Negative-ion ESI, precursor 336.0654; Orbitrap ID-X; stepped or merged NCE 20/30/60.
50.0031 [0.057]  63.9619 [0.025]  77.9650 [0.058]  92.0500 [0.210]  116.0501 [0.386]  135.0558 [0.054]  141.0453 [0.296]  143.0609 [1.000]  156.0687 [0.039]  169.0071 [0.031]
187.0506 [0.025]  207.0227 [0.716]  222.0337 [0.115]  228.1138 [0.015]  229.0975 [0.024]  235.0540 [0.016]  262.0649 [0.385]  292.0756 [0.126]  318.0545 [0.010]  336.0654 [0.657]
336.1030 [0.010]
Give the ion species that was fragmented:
[M-H]-
Neutral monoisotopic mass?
337.0732
Which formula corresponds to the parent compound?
C14H15N3O5S
Can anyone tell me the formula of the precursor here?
C14H14N3O5S-
Peak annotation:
262.0649 C12H12N3O2S-; 207.0227 C9H7N2O2S-; 143.0609 C9H7N2-
Proposed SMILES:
O=C(O)C1(NS(=O)(=O)c2cnn(-c3ccccc3)c2)CCOC1
